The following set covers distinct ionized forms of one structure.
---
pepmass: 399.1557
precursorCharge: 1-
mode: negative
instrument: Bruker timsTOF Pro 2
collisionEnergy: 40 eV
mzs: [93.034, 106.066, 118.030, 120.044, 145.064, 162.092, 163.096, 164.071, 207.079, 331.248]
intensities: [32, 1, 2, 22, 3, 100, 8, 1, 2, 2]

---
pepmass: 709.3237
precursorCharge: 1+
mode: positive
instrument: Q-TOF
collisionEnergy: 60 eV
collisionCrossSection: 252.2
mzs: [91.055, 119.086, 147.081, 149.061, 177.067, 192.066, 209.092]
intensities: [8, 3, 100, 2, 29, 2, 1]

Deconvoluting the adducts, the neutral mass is 354.1575 from 399.1557 as [M+HCOO]-, 354.1582 from 709.3237 as [2M+H]+.
- Empirical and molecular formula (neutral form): C20H22N2O4
- Fragment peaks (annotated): from the [2M+H]+ precursor, 177.067 C9H9N2O2+; 147.081 C10H11O+; 119.086 C9H11+; 91.055 C7H7+
- Annotation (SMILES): COC(=O)c1cccc(CNC(=O)NC2CC(C)Oc3ccccc32)c1
